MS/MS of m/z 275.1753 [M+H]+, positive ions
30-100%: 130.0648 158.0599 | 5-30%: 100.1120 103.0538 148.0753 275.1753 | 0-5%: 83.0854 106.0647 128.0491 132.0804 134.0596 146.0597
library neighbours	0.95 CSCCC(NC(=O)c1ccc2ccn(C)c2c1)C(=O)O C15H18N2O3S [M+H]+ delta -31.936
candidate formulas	C16H22N2O2 (-0.4 ppm), C11H23ClN6 (+2.7 ppm), C9H22N8S (-2.9 ppm), C11H22F4N2O (+4.4 ppm), C13H23FN2O3 (-4.5 ppm)
formula	C16H22N2O2
smiles	C(O)C(NC(=O)c1ccc2ccn(C)c2c1)C(C)CC
instrument	Orbitrap ID-X
collision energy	stepped or merged NCE 15/20/60
